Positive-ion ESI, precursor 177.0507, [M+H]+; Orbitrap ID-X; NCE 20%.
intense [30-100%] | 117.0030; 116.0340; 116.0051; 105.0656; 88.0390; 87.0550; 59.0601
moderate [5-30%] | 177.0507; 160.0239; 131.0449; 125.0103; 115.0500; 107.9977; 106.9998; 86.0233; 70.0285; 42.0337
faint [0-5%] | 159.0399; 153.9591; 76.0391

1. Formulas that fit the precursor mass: C5H8N2O5 (+0.6 ppm), C11H6F2 (-1.9 ppm), C6H12N2S2 (-4.4 ppm), C8H13ClS (+4.4 ppm)
2. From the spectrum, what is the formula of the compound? C5H8N2O5
3. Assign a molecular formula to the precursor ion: C5H9N2O5+
4. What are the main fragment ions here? 160.0239 C5H6NO5+; 131.0449 C4H7N2O3+; 116.0340 C4H6NO3+; 105.0656 C3H9N2O2+; 88.0390 C3H6NO2+; 87.0550 C3H7N2O+; 70.0285 C3H4NO+; 59.0601 C2H7N2+
5. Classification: Organic acids and derivatives > Carboxylic acids and derivatives > Amino acids, peptides, and analogues
6. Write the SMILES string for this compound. NC(CNC(=O)C(=O)O)C(=O)O
7. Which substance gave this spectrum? Dencichin
8. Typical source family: Fabaceae
